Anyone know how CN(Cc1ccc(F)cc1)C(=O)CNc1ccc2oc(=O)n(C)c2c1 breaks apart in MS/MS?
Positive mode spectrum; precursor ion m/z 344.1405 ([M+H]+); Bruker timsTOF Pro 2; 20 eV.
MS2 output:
- major, above 30% of base peak: 109.0457 [C7H6F+], 177.0666
- moderate, 5-30%: 140.0878 [C8H11FN+], 235.0957 [C11H13N3O3+], 285.1049, 344.1418 [C18H19FN3O3+]
- minor, below 5%: 234.0882 [C11H12N3O3+]
CCS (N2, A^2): 185.5
